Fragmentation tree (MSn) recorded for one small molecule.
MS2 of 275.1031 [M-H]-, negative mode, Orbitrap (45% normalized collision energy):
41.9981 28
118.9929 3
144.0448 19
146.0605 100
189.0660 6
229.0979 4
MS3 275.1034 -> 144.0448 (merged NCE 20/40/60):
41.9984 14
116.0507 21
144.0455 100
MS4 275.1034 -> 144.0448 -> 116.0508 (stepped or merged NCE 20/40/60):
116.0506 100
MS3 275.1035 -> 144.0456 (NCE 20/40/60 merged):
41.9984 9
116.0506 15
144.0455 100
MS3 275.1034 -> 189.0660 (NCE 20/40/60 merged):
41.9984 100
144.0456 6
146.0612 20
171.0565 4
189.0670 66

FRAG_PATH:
C14H15N2O4- -(C5H9NO3)-> C9H6NO- -(CO)-> C8H6N-
C14H15N2O4- -(C4H6O2)-> C10H9N2O2-
Elemental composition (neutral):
C14H16N2O4
Assigned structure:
O=C(O)CCCNC(=O)c1ccc2c(c1)CCC(=O)N2
